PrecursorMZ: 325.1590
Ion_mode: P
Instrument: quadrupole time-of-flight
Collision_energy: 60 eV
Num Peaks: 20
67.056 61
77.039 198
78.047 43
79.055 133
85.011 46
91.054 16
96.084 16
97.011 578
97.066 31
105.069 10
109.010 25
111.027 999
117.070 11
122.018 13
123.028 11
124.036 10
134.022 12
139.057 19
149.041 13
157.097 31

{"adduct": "[M+H]+", "neutral_mass": "324.1508", "precursor_ion": "C16H25N2O3S+", "fragments": "97.011 C5H5S+, 85.011 C4H5S+, 79.055 C6H7+, 77.039 C6H5+, 67.056 C5H7+", "formula": "C16H24N2O3S", "rdbe": "6", "groups": "alcohol; urea; thiophene", "smiles": "CC(C)(CO)C(NC(=O)NC1CC2CCC1O2)c1cccs1"}
